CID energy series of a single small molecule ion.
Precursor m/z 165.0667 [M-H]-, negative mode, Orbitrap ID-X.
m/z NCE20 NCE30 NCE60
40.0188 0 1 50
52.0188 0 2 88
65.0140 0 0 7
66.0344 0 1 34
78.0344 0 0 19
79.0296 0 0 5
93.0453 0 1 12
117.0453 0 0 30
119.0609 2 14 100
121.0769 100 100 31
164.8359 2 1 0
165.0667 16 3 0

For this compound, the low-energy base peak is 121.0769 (C7H9N2-) and the high-energy base peak is 119.0609 (C7H7N2-).
- What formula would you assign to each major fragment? 121.0769 C7H9N2-, 119.0609 C7H7N2-, 117.0453 C7H5N2-, 93.0453 C5H5N2-, 78.0344 C5H4N-
- Which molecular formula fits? C8H10N2O2
- Report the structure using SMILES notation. O=C(O)c1n[nH]c2c1CCCC2
